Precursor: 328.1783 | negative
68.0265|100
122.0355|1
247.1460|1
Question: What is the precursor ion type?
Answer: [M-H]-
Question: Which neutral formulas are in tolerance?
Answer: C9H25ClFN9O (+0.3 ppm), C17H23N5O2 (+1.2 ppm), C9H27N7O4S (+3.2 ppm), C17H28FNO2S (+9.4 ppm); 27 CHNOPSFCl formulas within 10 ppm
Question: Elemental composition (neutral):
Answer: C17H23N5O2
Question: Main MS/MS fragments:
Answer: 68.0265 C2H2N3-
Question: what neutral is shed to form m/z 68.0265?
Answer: C15H20N2O2
Question: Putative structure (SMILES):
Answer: CCC(C)NC(=O)c1ccc(CNC(=O)CCn2cncn2)cc1
Question: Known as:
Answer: N-(butan-2-yl)-4-{[3-(1H-1,2,4-triazol-1-yl)propanamido]methyl}benzamide
Question: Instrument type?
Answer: Bruker timsTOF Pro 2
Question: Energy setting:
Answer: 40 eV
Question: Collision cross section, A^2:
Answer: 182.9
